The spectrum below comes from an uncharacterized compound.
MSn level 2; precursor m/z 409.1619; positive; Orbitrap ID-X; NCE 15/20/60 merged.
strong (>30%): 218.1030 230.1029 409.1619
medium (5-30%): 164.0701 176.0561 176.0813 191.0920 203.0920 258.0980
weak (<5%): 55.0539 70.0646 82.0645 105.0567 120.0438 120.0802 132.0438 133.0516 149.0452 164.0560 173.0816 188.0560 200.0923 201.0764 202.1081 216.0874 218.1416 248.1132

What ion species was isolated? [M+H]+
Exact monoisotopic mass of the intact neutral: 408.1546
Which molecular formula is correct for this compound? C20H20N6O4
Compound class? Benzene and substituted derivatives / Benzoic acids and derivatives
Tentative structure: COC(=O)c1ccc(NC(=O)Cn2cnc3nc(N4CCCC4)ncc3c2=O)cc1
